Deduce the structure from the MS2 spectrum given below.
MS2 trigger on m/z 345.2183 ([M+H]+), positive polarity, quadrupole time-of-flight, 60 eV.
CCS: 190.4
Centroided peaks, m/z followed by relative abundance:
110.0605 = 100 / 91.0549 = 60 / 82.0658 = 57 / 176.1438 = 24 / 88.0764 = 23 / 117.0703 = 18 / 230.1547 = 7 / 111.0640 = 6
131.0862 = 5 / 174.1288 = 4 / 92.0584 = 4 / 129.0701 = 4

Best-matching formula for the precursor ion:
C20H29N2O3+
Composition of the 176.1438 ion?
C12H18N+
Formula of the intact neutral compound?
C20H28N2O3
Predicted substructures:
amide; lactam; methoxy; benzene ring; piperidine
Structure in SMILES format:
C1(C(=O)N2CCC(Cc3ccccc3)CC2)CC(=O)N(CCOC)C1
